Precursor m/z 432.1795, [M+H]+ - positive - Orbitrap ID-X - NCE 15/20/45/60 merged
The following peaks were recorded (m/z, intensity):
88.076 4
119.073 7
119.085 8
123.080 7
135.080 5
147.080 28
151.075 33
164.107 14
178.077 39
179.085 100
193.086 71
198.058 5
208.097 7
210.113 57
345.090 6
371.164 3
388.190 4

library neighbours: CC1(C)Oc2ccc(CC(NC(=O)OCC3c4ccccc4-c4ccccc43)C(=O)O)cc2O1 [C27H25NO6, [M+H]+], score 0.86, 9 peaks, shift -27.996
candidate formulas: C26H25NO5 (-2.4 ppm), C18H27ClFN5O4 (-3.1 ppm), C24H24F3NO3 (+3.2 ppm), C14H31ClFN7OS2 (+4.2 ppm), C21H28F3NO3S (-4.6 ppm); 74 CHNOPSFCl formulas within 5 ppm
formula: C26H25NO5
fragments: 210.113 C11H16NO3+, 193.086 C11H13O3+, 179.085 C14H11+
class: Organic acids and derivatives > Carboxylic acids and derivatives
smiles: Cc1cc(O)cc(C)c1CC(NC(=O)OCC1c2ccccc2-c2ccccc21)C(=O)O
name: Fmoc-D-2,6-Dimethyltyrosine
